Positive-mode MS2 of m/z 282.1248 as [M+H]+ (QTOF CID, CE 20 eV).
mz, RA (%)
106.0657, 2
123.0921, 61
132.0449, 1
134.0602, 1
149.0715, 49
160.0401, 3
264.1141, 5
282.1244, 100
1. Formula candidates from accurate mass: C15H20ClNO2 (-2.6 ppm), C16H15N3O2 (+3.9 ppm), C8H20ClN7S (-5.0 ppm), C11H15F4N3O (+8.5 ppm); 22 CHNOPSFCl formulas within 10 ppm
2. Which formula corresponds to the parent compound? C16H15N3O2
3. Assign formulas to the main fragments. 264.1141 C16H14N3O+, 160.0401 C9H6NO2+, 149.0715 C8H9N2O+, 123.0921 C7H11N2+
4. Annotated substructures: amide; benzene ring; pyridine
5. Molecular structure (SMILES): Cc1cc(C)nc(NC(=O)Cc2noc3ccccc23)c1
